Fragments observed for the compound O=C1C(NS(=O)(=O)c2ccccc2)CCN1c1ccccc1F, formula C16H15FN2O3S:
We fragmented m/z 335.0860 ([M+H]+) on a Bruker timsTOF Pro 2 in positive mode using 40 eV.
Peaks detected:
<mz>77.040 97.012 122.041 123.027 123.048 124.057 125.006 141.001</mz>
<intensity>53 35 4 4 5 100 98 5</intensity>
<ann>"" "" "C7H5FN+" "" "" "C7H7FN+" "" "C6H5O2S+"</ann>
